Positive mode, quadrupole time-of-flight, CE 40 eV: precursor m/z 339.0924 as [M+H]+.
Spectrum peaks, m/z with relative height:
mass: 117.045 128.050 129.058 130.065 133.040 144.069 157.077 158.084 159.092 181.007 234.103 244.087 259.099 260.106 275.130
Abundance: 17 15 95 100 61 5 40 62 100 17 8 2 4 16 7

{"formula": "C17H14N4O2S", "groups": "aniline nitrogen, sulfonamide, benzene ring, pyridine", "smiles": "CN(c1ccc2ccccc2n1)S(=O)(=O)c1c[nH]c2ncccc12"}
